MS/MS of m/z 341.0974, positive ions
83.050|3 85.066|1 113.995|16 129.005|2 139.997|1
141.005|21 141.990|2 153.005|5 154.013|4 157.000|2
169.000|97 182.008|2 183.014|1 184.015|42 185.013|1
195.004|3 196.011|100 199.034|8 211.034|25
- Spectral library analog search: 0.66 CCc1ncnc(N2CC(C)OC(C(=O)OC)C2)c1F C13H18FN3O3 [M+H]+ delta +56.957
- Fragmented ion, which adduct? [M+H]+
- Formula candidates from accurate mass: C16H21O4PS (+0.9 ppm), C9H17ClN6O6 (+0.9 ppm), C15H17FN2O4S (+2.4 ppm), C13H22FO5PS (-2.5 ppm), C10H21ClF3N2O3P (-8.6 ppm); 99 CHNOPSFCl formulas within 10 ppm
- Identify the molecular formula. C15H17FN2O4S
- Predicted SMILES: COc1cc(F)cc2sc(NC(=O)COCC3CCOC3)nc12
- Instrument: Bruker timsTOF Pro 2
- Which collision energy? 60 eV
- Collision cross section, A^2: 172.6
